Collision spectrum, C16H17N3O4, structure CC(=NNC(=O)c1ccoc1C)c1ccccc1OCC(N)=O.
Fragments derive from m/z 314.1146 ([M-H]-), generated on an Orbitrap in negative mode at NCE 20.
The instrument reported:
big peaks (>30%): 74.024 [C2H4NO2-], 314.115 [C16H16N3O4-]
mid-size peaks (5-30%): 139.051, 174.055 [C10H8NO2-], 256.109 [C14H14N3O2-], 257.093 [C14H13N2O3-], 296.104 [C16H14N3O3-]
small peaks (<5%): 41.998 [CNO-], 123.032 [C6H5NO2-], 125.024
